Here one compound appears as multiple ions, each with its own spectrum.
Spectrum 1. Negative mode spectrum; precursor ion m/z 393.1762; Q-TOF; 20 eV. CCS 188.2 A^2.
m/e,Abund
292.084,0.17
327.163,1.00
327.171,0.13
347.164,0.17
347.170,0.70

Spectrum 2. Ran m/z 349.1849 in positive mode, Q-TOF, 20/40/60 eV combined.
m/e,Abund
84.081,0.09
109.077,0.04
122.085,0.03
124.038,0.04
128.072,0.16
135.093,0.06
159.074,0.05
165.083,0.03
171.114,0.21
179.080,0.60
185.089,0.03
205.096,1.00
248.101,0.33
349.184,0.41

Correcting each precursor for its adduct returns 348.1780 from 393.1762 as [M+HCOO]-, 348.1776 from 349.1849 as [M+H]+.
Formula	C15H23F3N4O2
Fragments	from the [M+HCOO]- precursor, 347.170 C15H22F3N4O2-; 327.163 C15H21F2N4O2-
Name	N-{1-[3,5-dimethyl-1-(2,2,2-trifluoroethyl)-1H-pyrazol-4-yl]ethyl}-3-hydroxypiperidine-1-carboxamide
Smiles	Cc1nn(CC(F)(F)F)c(C)c1C(C)NC(=O)N1CCCC(O)C1
